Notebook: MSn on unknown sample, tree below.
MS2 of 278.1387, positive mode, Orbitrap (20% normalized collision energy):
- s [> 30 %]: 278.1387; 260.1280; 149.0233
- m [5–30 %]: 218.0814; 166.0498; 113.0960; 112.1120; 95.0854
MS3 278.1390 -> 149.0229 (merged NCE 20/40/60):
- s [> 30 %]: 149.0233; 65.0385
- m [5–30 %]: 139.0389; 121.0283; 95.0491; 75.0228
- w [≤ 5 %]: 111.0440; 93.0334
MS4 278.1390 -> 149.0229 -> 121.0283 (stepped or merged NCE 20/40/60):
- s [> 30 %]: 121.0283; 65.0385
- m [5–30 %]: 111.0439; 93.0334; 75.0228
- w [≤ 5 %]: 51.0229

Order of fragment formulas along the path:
C15H20NO4+ -(C7H15NO)-> C8H5O3+ -(CO)-> C7H5O2+
Adduct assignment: [M+H]+. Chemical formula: C15H19NO4. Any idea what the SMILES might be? O=C(O)c1ccc(C(=O)N2CCCC2CCCO)cc1.
